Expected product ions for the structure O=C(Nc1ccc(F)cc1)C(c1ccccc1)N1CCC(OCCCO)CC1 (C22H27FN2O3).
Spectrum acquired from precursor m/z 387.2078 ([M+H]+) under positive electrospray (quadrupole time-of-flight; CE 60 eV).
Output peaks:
Dominant (> 30 %): [91.0544 [C7H7+], 95.0294 [C6H4F+], 122.0403 [C7H5FN+], 150.0353 [C8H5FNO+], 200.0874 [C13H11FN+]]
Intermediate (5–30 %): [84.0809 [C5H10N+], 118.0656 [C8H8N+], 131.0855 [C10H11+], 180.0805 [C13H10N+], 190.1229 [C12H16NO+], 248.1636 [C15H22NO2+]]
Minor (≤ 5 %): [82.0651 [C5H8N+], 120.0807 [C8H10N+], 123.0357, 132.0449 [C8H6NO+], 172.1127, 185.0657, 198.0717 [C13H9FN+]]
